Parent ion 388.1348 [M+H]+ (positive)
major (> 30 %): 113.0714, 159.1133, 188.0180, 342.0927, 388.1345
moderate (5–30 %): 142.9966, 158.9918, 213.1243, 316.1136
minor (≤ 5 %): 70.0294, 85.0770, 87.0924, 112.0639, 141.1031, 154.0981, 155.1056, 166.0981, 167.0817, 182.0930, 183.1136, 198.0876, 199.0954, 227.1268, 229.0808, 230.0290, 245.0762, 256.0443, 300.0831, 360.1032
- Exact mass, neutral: 387.1264
- Candidate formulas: C16H19F6NO3 (+1.6 ppm), C16H22FN3O5S (+2.9 ppm), C14H24F2NO7P (+4.3 ppm), C19H27ClFNS2 (+4.6 ppm), C20H22FN3S2 (+9.3 ppm); 118 CHNOPSFCl formulas within 10 ppm
- What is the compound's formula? C16H22FN3O5S
- Peak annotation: 342.0927 C14H17FN3O4S+, 188.0180 C7H7FNO2S+, 159.1133 C7H15N2O2+
- SMILES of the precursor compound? CCOC(=O)N1CCN(C(=O)CCNS(=O)(=O)c2ccc(F)cc2)CC1
- Which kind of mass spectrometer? Bruker timsTOF Pro 2
- Collision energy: 20 eV
- Collision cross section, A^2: 187.6
